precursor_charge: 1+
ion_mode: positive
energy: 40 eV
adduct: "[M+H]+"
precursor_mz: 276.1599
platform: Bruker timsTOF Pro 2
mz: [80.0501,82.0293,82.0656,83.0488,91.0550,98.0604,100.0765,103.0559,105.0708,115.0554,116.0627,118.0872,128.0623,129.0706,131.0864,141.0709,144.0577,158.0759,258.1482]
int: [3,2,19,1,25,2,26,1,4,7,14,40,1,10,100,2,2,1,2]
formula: C16H21NO3
fragments: 131.0864 C10H11+; 118.0872 C5H12NO2+; 100.0765 C5H10NO+; 91.0550 C7H7+; 82.0656 C5H8N+
smiles: Cc1ccc(C=CCC(=O)N2CC(O)CC2CO)cc1
